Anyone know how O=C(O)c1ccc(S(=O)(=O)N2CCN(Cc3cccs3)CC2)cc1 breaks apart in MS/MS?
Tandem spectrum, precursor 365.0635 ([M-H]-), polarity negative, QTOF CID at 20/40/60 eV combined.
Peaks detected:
[
138.038   6 C7H8NS-
139.993   5 C6H4O2S-
141.001   48 C6H5O2S-
156.012   9 C6H6NO2S-
225.071   4 C10H13N2O2S-
245.043   21 C9H13N2O2S2-
321.075   86 C15H17N2O2S2-
365.065   100 C16H17N2O4S2-
]
